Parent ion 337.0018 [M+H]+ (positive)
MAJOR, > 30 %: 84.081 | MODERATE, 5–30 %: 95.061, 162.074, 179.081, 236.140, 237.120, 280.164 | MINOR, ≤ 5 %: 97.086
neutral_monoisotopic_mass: 335.9943
Chemical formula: C11H14BrFN2O2S
Key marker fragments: 84.081 = tetrahydropyridinium (piperidine type)
Please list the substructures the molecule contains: secondary amine; sulfonamide; benzene ring; piperidine; aryl fluoride; aryl bromide
Top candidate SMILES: c1cc(F)cc(Br)c1S(=O)(=O)NC1CCNCC1
Instrument: Bruker timsTOF Pro 2
Which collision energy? 40 eV
CCS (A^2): 163.3
